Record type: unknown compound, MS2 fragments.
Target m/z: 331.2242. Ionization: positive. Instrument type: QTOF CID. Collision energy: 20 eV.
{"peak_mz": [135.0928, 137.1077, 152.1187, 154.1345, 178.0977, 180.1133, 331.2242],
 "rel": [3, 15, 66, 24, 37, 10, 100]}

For [M+H]+ the neutral molecule weighs 331.2242 - 1.0073 = 330.2169.
18 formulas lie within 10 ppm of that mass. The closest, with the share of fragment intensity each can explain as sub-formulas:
C17H26N6O +0.3 ppm, 100%
C19H29F3O -0.4 ppm, 88%
C14H27FN6O2 -3.1 ppm, 76%
C15H31N4O2P -4.7 ppm, 76%
C21H30O3 -7.8 ppm, 88%
C17H26N6O accounts for m/z 137.1077 as C8H13N2+, something the runner-up C21H30O3 cannot do.
Top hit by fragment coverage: C17H26N6O [+0.3 ppm, RDBE 8]
Fragment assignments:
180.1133 C9H14N3O+, loss of C8H13N3
178.0977 C9H12N3O+, loss of C8H15N3
154.1345 C8H16N3+, loss of C9H11N3O
152.1187 C8H14N3+, loss of C9H13N3O
137.1077 C8H13N2+, loss of C9H14N4O
135.0928 C8H11N2+, loss of C9H16N4O
Which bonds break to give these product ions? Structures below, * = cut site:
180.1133 *C(=O)NCCc1c(C)nn(C)c1C
178.0977 *C(=O)N1CCC(c2ccn[nH]2)CC1
154.1345 *NCCc1c(C)nn(C)c1C
152.1187 *NCCc1c(C)nn(C)c1C
The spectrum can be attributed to 4-(1H-pyrazol-5-yl)-N-[2-(1,3,5-trimethyl-1H-pyrazol-4-yl)ethyl]piperidine-1-carboxamide, C17H26N6O, Cc1nn(C)c(C)c1CCNC(=O)N1CCC(c2ccn[nH]2)CC1.
